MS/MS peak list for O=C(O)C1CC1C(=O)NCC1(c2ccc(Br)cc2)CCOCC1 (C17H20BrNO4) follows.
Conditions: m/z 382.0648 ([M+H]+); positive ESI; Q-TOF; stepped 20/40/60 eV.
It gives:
strong (>30%): 113.024 168.966 235.013 364.054 382.065
medium (5-30%): 112.040 115.055 128.063 130.051 130.078 141.070 142.052 143.087 156.095 206.981 270.049
CCS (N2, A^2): 183.6
